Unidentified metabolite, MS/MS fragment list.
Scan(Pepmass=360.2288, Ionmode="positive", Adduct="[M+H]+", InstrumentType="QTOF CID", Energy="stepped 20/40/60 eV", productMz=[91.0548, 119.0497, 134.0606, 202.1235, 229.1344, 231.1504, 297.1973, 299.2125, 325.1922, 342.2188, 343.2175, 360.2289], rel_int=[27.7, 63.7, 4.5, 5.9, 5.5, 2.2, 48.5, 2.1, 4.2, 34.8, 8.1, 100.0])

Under [M+H]+, neutral M equals 360.2288 - 1.0073 = 359.2215 Da.
Note: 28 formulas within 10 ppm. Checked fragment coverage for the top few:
C13H29N9OS -0.2 ppm, 65%
C11H31FN7O3P +1.4 ppm, 50%
C20H29N3O3 +1.8 ppm, 94%
C15H27F2N7O -8.3 ppm, 71%
C16H25N9O +9.2 ppm, 53%
Looks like C20H29N3O3 is the answer: fragments fit, +1.8 ppm, RDBE 8.
So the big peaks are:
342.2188 C20H28N3O2+, loss of water (H2O)
297.1973 C19H25N2O+, loss of CH5NO2
202.1235 C13H16NO+, loss of C7H14N2O2
119.0497 C8H7O+, loss of C12H23N3O2
91.0548 C7H7+, loss of C13H23N3O3; benzyl/tropylium
Fragment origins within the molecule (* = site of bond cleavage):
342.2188 *C1(CC(N)=O)CCCN(Cc2cccc(C(=O)N3CCCCC3)c2)C1
297.1973 *CC1(*)CCCN(Cc2cccc(C(=O)N3CCCCC3)c2)C1
202.1235 *Cc1cccc(C(=O)N2CCCCC2)c1
119.0497 *Cc1cccc(C(*)=O)c1
So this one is 2-(3-hydroxy-1-{[3-(piperidine-1-carbonyl)phenyl]methyl}piperidin-3-yl)acetamide, C20H29N3O3, with SMILES NC(=O)CC1(O)CCCN(Cc2cccc(C(=O)N3CCCCC3)c2)C1.
